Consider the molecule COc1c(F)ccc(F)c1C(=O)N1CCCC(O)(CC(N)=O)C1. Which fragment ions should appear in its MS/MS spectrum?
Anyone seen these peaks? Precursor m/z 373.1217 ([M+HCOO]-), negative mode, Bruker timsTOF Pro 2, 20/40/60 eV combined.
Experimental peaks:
129.016 7
177.023 3
180.027 3
180.047 3
204.047 3
232.041 7
233.049 49
236.052 13
248.072 100
268.079 53
307.110 13
327.115 33
CCS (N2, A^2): 186.6
